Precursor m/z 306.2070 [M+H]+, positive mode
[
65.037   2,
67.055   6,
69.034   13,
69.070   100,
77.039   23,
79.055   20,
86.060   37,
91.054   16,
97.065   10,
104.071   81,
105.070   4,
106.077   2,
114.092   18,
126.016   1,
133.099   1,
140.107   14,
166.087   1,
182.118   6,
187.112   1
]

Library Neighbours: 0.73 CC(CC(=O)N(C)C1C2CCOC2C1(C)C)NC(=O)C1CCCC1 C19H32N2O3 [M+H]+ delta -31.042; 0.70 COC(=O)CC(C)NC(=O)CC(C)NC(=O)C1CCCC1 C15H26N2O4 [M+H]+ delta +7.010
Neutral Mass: 305.1991
Candidate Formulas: C18H27NO3 (+2.1 ppm), C16H24FN5 (-6.1 ppm), C13H25F2N5O (-9.8 ppm); 10 CHNOPSFCl formulas within 10 ppm
Formula: C18H27NO3
Precursor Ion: C18H28NO3+
Smiles: C#CCC1(COC(=O)CC(C)NC(=O)C2CCCC2)CCC1
Name: [1-(prop-2-yn-1-yl)cyclobutyl]methyl 3-(cyclopentylformamido)butanoate
Instrument: Bruker timsTOF Pro 2
Collision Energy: 40 eV
Ccs: 180.7
